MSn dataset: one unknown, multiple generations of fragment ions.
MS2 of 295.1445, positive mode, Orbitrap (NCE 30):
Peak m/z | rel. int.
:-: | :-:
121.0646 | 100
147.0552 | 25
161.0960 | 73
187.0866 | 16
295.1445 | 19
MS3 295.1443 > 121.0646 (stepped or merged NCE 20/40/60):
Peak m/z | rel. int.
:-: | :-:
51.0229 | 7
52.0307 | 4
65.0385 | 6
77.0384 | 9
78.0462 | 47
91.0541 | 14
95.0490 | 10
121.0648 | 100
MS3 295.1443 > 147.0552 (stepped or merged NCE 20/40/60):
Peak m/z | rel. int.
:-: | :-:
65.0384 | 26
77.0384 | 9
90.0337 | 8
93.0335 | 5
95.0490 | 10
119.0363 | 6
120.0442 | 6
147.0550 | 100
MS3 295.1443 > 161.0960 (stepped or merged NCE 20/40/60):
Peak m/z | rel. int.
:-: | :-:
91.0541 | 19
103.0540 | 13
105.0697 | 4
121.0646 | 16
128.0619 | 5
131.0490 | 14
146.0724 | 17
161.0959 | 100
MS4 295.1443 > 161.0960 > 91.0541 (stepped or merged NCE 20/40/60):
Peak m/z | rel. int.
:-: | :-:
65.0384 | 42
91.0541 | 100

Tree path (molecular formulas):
C18H19N2O2+ -(C10H10N2O)-> C8H9O+
C18H19N2O2+ -(C10H12O)-> C8H7N2O+
C18H19N2O2+ -(C7H6N2O)-> C11H13O+ -(C4H6O)-> C7H7+
1. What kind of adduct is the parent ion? [M+H-H2O]+
2. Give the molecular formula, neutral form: C18H20N2O3
3. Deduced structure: COc1ccc(CC(C)(O)CNc2nc3ccccc3o2)cc1
